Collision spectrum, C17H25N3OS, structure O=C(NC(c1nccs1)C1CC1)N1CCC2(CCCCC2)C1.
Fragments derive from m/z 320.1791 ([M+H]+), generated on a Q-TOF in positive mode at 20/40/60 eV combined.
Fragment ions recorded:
mass	Relative	annotation
81.0711	5	C6H9+
98.0074	5	C4H4NS+
105.0588	2	C7H7N+
123.0146	25	C6H5NS+
136.0224	24	C7H6NS+
138.0382	100	C7H8NS+
140.1442	28	C9H18N+
166.1234	8	C10H16NO+
181.0439	19	C8H9N2OS+
183.1498	3	C10H19N2O+
320.1800	26	C17H26N3OS+
Collision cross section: 179.7
